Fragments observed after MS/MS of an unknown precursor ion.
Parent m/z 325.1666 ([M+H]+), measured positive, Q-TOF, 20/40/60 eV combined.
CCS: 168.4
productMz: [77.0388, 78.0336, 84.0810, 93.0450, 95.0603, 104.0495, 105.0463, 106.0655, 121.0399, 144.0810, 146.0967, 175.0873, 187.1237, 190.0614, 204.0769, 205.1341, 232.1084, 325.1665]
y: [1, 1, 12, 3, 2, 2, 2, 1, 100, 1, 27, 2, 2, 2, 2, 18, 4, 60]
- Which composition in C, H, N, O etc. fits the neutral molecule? C18H20N4O2
- Structure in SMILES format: CN(C(=O)Nc1ccncc1)C1CCCN(c2ccccc2)C1=O
- What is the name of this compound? 3-methyl-3-(2-oxo-1-phenylpiperidin-3-yl)-1-(pyridin-4-yl)urea
